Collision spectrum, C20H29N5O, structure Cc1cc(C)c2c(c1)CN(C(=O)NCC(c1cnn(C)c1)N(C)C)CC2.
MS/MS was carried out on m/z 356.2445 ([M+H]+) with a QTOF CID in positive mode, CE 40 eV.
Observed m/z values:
n;Peak m/z;I;assignment
1;188.1074;1.000;C12H14NO+
2;145.1016;0.731;C11H13+
3;170.0970;0.354;C12H12N+
4;173.0837;0.092;C9H9N4+
5;162.1280;0.048;C11H16N+
